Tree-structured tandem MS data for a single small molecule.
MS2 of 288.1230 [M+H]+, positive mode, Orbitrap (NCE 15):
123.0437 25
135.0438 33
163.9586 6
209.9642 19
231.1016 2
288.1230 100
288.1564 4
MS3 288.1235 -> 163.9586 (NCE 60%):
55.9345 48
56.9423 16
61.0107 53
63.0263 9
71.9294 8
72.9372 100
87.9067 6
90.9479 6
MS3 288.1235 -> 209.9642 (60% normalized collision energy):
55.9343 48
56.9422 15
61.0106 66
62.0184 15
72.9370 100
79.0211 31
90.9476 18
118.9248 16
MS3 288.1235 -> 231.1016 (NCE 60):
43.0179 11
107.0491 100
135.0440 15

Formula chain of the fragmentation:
C16H18NO4+ -(C2H3NO)-> C14H15O3+
FORMULA	C16H17NO4
SMILES	Cc1cc(C(=O)N(C)Cc2ccc(C(=O)O)cc2)c(C)o1
